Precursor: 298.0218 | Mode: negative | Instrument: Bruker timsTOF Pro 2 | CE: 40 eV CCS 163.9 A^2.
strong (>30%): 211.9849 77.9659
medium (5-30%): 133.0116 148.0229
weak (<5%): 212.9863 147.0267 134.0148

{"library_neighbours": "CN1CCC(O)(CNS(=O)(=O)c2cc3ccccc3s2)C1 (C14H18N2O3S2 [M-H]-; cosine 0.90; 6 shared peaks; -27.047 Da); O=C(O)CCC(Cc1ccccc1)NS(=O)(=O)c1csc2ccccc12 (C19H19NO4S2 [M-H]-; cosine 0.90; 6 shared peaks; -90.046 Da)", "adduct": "[M-H]-", "formula": "C12H13NO4S2", "smiles": "CC(CC(=O)O)NS(=O)(=O)c1cc2ccccc2s1", "name": "(3R)-3-(1-benzothiophene-2-sulfonamido)butanoic acid"}
